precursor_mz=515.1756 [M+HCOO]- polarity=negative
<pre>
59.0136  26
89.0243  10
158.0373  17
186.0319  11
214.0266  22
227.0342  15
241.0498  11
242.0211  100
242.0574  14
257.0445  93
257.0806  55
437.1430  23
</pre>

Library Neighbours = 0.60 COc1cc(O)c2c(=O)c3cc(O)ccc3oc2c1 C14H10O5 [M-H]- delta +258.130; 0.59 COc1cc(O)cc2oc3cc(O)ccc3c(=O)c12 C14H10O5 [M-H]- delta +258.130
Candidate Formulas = C26H28ClFN2O3 (+0.3 ppm), C22H29F2N2O5P (-1.7 ppm), C23H29ClF2N2O4 (-2.1 ppm), C22H26F4N4OS (+2.2 ppm), C22H30O11 (-3.0 ppm); 144 CHNOPSFCl formulas within 5 ppm
Formula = C22H30O11
Class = Fatty Acyls / Fatty acyl glycosides
Np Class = Shikimates and Phenylpropanoids; Coumarins; Simple coumarins
Smiles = COc1cc2oc(=O)ccc2c(OC)c1CC(O)C(C)(C)OC1OC(CO)C(O)C(O)C1O
Reported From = Toddalia asiatica
Instrument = Orbitrap ID-X, MSn scans merged into one pseudo-MS2
Collision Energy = stepped or merged NCE 15/20/40/60
